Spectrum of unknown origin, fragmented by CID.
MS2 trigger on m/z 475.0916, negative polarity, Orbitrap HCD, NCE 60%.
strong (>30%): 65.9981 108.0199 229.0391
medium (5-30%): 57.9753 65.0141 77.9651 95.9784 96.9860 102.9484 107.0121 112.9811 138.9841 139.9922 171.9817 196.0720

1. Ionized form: [M-H]-
2. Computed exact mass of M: 476.1000
3. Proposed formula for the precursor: C18H21F2N4O5S2-
4. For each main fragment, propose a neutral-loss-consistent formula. 96.9860 C3HN2S-; 77.9651 NO2S-; 57.9753 CNS-
5. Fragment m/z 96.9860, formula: C3HN2S-
6. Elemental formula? C18H22F2N4O5S2
7. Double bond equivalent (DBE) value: 9
8. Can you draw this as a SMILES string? C(O)C(O)C(C)Oc1cc(NS(=O)(=O)N2CCC2)nc(SCc2cccc(F)c2F)n1
